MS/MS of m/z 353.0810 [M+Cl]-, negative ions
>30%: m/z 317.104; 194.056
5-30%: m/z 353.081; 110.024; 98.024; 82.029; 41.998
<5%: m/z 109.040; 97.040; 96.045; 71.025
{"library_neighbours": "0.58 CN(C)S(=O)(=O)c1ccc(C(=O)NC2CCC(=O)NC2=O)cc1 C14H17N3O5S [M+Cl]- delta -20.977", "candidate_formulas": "C14H19FO7 (+0.4 ppm), C10H18N6O4S (+1.8 ppm), C15H15FN4O3 (-3.8 ppm); 32 CHNOPSFCl formulas within 5 ppm", "formula": "C15H15FN4O3", "precursor_ion": "C15H15ClFN4O3-", "diagnostic_ions": "41.998 = cyanate", "smiles": "Cc1noc(CNC(=O)C2CC(=O)N(c3ccc(F)cc3)C2)n1", "instrument": "Orbitrap ID-X", "collision_energy": "merged NCE 15/20/60"}
